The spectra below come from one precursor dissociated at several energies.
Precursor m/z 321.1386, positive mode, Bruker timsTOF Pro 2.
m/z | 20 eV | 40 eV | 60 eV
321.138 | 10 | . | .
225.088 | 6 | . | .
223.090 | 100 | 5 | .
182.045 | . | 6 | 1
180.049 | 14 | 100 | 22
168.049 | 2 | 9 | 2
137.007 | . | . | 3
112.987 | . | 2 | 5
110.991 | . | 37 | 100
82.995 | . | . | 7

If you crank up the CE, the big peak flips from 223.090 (C11H15N2OS+) to 110.991 (C5H3OS+).
Question: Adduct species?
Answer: [M+H]+
Question: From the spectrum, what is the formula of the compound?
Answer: C15H20N4O2S
Question: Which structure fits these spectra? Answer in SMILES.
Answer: o1c(CC)nnc1CN1CCCN(C(=O)c2ccsc2)CC1
